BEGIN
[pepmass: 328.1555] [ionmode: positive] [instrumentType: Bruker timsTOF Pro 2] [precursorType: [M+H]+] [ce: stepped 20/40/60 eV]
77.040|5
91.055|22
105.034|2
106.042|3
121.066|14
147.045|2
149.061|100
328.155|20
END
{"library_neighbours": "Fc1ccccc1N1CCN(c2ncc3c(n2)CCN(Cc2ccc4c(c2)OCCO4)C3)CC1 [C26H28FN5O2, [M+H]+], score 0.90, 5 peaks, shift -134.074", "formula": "C19H21NO4", "fragments": "149.061 C9H9O2+; 121.066 C8H9O+; 106.042 C7H6O+; 91.055 C7H7+; 77.040 C6H5+", "diagnostic_ions": "77.040 = phenyl", "smiles": "C1(CN(C)C(=O)c2ccc(C)c(OC)c2)COc2ccccc2O1"}
